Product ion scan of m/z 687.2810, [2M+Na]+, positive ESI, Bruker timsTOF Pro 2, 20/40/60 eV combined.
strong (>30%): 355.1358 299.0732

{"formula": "C14H19F3N4O2"}
